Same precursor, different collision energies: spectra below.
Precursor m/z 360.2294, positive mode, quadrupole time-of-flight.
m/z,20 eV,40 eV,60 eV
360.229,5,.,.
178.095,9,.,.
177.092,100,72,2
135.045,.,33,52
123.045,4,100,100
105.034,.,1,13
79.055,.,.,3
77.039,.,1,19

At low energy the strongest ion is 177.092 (C11H13O2+), but at high energy 123.045 (C7H7O2+) outgrows it.
- So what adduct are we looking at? [M+H]+
- Formula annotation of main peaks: 177.092 C11H13O2+, 135.045 C8H7O2+, 123.045 C7H7O2+, 105.034 C7H5O+, 77.039 C6H5+
- Elemental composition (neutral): C20H29N3O3
- Elucidated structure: CC(C)N1C(=O)NC2CN(Cc3ccc4c(c3)OCCCCO4)CCC21
